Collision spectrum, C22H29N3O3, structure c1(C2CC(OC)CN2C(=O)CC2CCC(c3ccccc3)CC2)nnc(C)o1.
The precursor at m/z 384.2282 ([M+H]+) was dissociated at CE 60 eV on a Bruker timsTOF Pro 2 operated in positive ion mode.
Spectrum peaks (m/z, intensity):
(68.050,35); (77.039,8); (79.055,9); (85.040,19); (91.055,71); (100.076,93); (105.071,10); (115.055,9);
(117.071,10); (128.064,5); (129.071,12); (141.071,15); (153.071,9); (154.079,5); (155.087,100); (157.102,5)
